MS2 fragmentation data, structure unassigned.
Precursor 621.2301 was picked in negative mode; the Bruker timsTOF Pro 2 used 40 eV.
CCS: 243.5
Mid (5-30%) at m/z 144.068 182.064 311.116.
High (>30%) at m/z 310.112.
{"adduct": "[2M-H]-", "formula": "C15H21NO4S", "smiles": "Cc1ccc(CCCC(=O)NC2(CC(=O)O)CCOC2)s1"}
